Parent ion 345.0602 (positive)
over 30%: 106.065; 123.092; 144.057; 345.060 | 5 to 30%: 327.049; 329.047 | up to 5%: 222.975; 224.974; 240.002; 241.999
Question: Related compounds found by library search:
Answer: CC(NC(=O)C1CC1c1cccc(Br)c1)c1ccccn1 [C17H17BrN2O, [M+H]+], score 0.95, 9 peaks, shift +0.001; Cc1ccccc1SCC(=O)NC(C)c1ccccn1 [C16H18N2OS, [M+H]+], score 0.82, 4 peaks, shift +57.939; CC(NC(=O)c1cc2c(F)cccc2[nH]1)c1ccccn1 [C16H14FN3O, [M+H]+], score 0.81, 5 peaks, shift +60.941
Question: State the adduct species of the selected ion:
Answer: [M+H]+
Question: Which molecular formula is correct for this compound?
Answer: C17H17BrN2O
Question: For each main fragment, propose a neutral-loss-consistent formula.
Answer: 327.049 C17H16BrN2+; 222.975 C10H8BrO+; 144.057 C10H8O+; 123.092 C7H11N2+; 106.065 C7H8N+
Question: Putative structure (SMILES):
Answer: CC(NC(=O)C1CC1c1ccc(Br)cc1)c1ccccn1
Question: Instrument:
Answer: Bruker timsTOF Pro 2
Question: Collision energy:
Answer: 20 eV
Question: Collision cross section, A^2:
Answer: 180.6
